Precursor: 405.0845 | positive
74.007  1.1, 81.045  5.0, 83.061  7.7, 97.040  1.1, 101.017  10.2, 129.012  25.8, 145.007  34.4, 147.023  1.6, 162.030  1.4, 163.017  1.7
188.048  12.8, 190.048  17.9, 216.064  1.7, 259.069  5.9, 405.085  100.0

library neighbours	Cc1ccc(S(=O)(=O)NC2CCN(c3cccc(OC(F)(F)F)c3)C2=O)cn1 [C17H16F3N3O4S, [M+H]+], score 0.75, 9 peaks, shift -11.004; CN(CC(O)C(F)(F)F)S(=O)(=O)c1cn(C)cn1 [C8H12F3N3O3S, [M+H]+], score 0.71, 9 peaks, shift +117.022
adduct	[M+H]+
neutral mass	404.0766
candidate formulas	C15H15F3N4O4S (+1.5 ppm), C11H17ClF3N6O3P (+7.9 ppm), C18H18ClN4O3P (-8.1 ppm); 236 CHNOPSFCl formulas within 10 ppm
formula	C15H15F3N4O4S
fragments	190.048 C8H7F3NO+; 145.007 C4H5N2O2S+; 129.012 C4H5N2OS+; 101.017 C3H5N2S+; 83.061 C4H7N2+
rdbe	9
smiles	Cn1cnc(S(=O)(=O)NC2CCN(c3cccc(OC(F)(F)F)c3)C2=O)c1
instrument	Bruker timsTOF Pro 2
collision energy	20/40/60 eV combined
ccs	190.7
